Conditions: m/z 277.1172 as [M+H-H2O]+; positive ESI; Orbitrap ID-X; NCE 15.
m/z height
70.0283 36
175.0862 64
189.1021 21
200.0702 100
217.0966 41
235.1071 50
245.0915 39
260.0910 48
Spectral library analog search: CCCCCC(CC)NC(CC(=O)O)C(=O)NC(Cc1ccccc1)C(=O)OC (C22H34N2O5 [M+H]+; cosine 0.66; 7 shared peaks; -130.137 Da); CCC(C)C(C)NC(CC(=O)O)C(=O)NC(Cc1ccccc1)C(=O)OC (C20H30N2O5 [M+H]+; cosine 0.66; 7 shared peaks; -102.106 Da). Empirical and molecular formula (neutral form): C14H18N2O5. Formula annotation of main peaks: 260.0910 C14H14NO4+, 245.0915 C13H13N2O3+, 235.1071 C12H15N2O3+, 217.0966 C12H13N2O2+, 200.0702 C12H10NO2+, 189.1021 C11H13N2O+, 175.0862 C10H11N2O+, 70.0283 C3H4NO+. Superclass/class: Organic acids and derivatives > Carboxylic acids and derivatives > Amino acids, peptides, and analogues. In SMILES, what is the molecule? COC(=O)C(Cc1ccccc1)NC(=O)C(N)CC(=O)O. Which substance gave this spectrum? aspartame.
